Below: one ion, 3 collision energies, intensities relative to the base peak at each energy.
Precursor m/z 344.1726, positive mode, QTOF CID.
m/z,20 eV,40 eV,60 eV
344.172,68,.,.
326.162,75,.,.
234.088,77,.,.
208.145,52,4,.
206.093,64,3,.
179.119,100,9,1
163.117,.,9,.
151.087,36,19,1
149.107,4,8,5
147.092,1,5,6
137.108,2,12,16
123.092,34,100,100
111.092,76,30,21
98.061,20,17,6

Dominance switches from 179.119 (C10H15N2O+) to 123.092 (C7H11N2+) across the collision energy range.
1. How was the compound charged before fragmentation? [M+H]+
2. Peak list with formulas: 326.162 C17H20N5O2+; 234.088 C11H12N3O3+; 208.145 C11H18N3O+; 206.093 C10H12N3O2+; 179.119 C10H15N2O+; 151.087 C8H11N2O+; 137.108 C8H13N2+; 123.092 C7H11N2+
3. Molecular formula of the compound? C17H21N5O3
4. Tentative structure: Cc1nn(C)c(C)c1C1OCCC1NCc1nc(-c2ccco2)no1
